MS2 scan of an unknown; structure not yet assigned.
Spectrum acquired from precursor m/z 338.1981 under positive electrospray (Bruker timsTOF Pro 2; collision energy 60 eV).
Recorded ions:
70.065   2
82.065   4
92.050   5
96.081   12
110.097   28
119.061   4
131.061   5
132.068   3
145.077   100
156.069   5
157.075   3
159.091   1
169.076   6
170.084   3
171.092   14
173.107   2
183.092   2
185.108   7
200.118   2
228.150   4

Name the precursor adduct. [M+H]+
What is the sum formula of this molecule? C19H23N5O
Molecular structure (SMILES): CC(c1nc(C2CC2)no1)N1CCCC(c2nc3ccccc3[nH]2)C1
Which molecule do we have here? 2-{1-[1-(3-cyclopropyl-1,2,4-oxadiazol-5-yl)ethyl]piperidin-3-yl}-1H-1,3-benzodiazole
